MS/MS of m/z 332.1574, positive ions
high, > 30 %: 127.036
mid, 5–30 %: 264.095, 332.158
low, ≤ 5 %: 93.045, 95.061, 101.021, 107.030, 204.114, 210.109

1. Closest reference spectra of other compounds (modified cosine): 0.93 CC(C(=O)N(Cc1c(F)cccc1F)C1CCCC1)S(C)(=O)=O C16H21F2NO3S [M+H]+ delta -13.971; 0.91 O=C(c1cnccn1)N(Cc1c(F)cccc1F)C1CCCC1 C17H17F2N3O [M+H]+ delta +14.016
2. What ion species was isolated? [M+H]+
3. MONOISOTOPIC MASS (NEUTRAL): 331.1496
4. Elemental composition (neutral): C18H19F2N3O
5. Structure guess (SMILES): Cc1cnc(C(=O)N(Cc2c(F)cccc2F)C2CCCC2)cn1
6. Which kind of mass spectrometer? Bruker timsTOF Pro 2
7. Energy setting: 20/40/60 eV combined
8. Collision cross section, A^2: 171.0
